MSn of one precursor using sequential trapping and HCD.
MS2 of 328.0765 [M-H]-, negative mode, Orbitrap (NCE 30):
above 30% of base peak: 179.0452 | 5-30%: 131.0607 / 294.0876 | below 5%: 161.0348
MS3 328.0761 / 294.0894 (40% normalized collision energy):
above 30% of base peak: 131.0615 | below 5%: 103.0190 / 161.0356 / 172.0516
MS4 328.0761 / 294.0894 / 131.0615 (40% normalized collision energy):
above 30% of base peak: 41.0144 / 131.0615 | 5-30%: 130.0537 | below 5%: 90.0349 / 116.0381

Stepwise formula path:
C16H14N3O3S-, minus H2S gives C16H12N3O3-
FORMULA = C16H15N3O3S
SMILES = c1c(C)cccc1NC(=S)NNC(=O)c1ccc2c(c1)OCO2
NAME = 2-(1,3-benzodioxol-5-ylcarbonyl)-N-(3-methylphenyl)hydrazinecarbothioamide
